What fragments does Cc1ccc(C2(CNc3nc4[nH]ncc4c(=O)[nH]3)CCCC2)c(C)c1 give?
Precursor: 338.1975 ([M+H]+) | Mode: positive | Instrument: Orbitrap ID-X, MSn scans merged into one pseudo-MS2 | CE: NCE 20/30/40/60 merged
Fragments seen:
30-100%: [152.0567 [C5H6N5O+], 119.0854 [C9H11+], 135.0301 [C5H3N4O+], 91.0541 [C7H7+], 338.1971 [C19H24N5O+]]
5-30%: [79.0290, 95.0491, 65.0385 [C5H5+], 52.0182, 68.0243, 104.0620 [C8H8+]]
